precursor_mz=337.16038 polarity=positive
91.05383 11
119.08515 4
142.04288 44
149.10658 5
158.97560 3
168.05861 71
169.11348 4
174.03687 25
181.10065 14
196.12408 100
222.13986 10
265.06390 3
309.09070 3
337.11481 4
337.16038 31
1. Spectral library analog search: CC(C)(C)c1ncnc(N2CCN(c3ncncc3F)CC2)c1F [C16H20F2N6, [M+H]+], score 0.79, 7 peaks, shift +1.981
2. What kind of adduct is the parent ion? [M+H]+
3. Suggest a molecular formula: C15H21FN6S
4. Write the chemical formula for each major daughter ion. 196.12408 C10H15FN3+; 168.05861 C7H10N3S+; 142.04288 C5H8N3S+
5. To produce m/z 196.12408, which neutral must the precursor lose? C5H7N3S
6. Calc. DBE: 8
7. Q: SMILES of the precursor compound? Cc1nnc(N2CCN(c3ncnc(C(C)(C)C)c3F)CC2)s1
8. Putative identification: 4-Tert-butyl-5-fluoro-6-(4-(5-methyl-1,3,4-thiadiazol-2-yl)piperazin-1-yl)pyrimidine
9. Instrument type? Orbitrap ID-X
10. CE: NCE 45%
